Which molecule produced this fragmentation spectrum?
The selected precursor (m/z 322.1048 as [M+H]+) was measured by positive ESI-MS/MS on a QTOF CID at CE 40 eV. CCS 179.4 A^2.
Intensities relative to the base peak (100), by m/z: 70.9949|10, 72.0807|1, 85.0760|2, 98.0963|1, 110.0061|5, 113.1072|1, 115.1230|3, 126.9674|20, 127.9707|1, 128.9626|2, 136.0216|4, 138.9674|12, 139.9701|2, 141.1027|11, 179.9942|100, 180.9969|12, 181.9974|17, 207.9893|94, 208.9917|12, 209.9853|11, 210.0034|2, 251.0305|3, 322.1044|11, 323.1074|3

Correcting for [M+H]+, the parent compound comes out at 322.1048 - 1.0073 = 321.0975 Da.
Formula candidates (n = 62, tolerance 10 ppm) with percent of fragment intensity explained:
C11H16FN3O7 +0.9 ppm, 84%
C9H18F3N3O4S +1.6 ppm, 81%
C15H19N3OS2 +1.8 ppm, 87%
Flag: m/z 110.0061 has no C11H16FN3O7-derived formula; C15H19N3OS2 gives C5H4NS+.
Top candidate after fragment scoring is C15H19N3OS2 at +1.8 ppm with RDBE 8.
Reading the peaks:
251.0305 C11H11N2OS2+, loss of C4H9N
207.9893 C9H6NOS2+, loss of C6H14N2
181.9974 C7H6N2S2+, loss of C8H14NO
179.9942 C8H6NS2+, loss of C7H14N2O
141.1027 C7H13N2O+, loss of C8H7NS2
115.1230 C6H15N2+, loss of C9H5NOS2
110.0061 C5H4NS+, loss of C10H16N2OS
Observed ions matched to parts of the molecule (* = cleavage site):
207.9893 *C(=O)c1sc(-c2ccsc2)nc1C
179.9942 *c1sc(-c2ccsc2)nc1C
141.1027 *C(=O)N1CCN(C)CC1C
115.1230 *N1CCN(C)CC1C
What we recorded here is 2,4-dimethyl-1-[4-methyl-2-(thiophen-3-yl)-1,3-thiazole-5-carbonyl]piperazine, with formula C15H19N3OS2 and SMILES Cc1nc(-c2ccsc2)sc1C(=O)N1CCN(C)CC1C.
